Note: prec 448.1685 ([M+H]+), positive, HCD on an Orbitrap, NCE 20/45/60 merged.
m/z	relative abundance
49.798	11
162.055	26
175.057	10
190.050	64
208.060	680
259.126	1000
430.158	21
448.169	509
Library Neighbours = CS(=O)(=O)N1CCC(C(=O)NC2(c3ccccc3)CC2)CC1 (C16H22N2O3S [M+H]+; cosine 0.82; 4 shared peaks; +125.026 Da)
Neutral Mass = 447.1617
Candidate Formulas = C25H25N3O3S (-1.0 ppm), C18H31ClN5O2PS (-2.8 ppm), C14H27F6N3O4S (-3.2 ppm); 103 CHNOPSFCl formulas within 5 ppm
Formula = C25H25N3O3S
Fragments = 259.126 C15H19N2S+, 190.050 C10H8NO3+
Groups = amide; ketone; benzene ring; pyridine; thiazole
Smiles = CCc1sc(NC(=O)c2cc3c([nH]c2=O)CCCC3=O)nc1-c1ccc2c(c1)CCCC2
